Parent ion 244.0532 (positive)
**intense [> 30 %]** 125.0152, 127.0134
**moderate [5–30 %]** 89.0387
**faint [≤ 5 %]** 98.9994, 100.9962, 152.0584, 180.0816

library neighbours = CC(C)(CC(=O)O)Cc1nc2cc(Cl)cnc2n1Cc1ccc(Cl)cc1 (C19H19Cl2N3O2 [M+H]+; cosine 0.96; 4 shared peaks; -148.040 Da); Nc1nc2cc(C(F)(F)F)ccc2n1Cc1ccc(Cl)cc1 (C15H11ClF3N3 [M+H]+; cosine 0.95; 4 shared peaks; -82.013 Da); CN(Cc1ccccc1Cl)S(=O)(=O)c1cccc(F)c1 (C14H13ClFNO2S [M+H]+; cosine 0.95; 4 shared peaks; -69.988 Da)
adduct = [M+H-NH3]+
candidate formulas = C14H13ClN2O (+3.2 ppm), C10H19Cl2FO2 (-8.2 ppm), C11H17ClN2OS (-9.8 ppm); 31 CHNOPSFCl formulas within 10 ppm
formula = C14H13ClN2O
diagnostic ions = 125.0152 = chlorobenzyl
groups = amide; aniline nitrogen; benzene ring; aryl chloride
smiles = NC(=O)c1ccc(NCc2ccc(Cl)cc2)cc1
instrument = Bruker timsTOF Pro 2
collision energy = 40 eV
ccs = 155.5
